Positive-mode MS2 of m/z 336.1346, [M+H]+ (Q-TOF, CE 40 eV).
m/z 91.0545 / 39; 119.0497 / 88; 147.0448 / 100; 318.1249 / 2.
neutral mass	335.1270
candidate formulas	C19H17N3O3 (+1.0 ppm), C9H15F6N7 (-5.9 ppm), C7H14F5N9O (+9.5 ppm); 60 CHNOPSFCl formulas within 10 ppm
formula	C19H17N3O3
diagnostic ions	91.0545 = benzyl/tropylium
name	N-methyl-N-[(4-oxo-3,4-dihydroquinazolin-2-yl)methyl]-1,3-dihydro-2-benzofuran-5-carboxamide
smiles	CN(Cc1nc2ccccc2c(=O)[nH]1)C(=O)c1ccc2c(c1)COC2
